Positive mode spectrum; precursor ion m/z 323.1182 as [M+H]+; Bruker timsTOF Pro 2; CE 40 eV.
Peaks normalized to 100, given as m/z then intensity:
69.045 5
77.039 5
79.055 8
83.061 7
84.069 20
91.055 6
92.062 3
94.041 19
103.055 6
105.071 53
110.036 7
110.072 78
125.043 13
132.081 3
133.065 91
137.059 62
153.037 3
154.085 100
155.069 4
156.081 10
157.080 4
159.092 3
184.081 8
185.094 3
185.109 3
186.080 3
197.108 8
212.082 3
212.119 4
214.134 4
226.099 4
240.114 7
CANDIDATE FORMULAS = C8H17F3N4O6 (+2.8 ppm), C14H18N4O3S (+3.0 ppm), C11H16F2N4O5 (+6.4 ppm); 60 CHNOPSFCl formulas within 10 ppm
FORMULA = C14H18N4O3S
FRAGMENTS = 125.043 C7H9S+; 110.072 C5H8N3+; 110.036 C4H4N3O+; 105.071 C8H9+; 94.041 C4H4N3+
SMILES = CCn1cc(NS(=O)(=O)c2ccc(C)cc2C)c(C(N)=O)n1
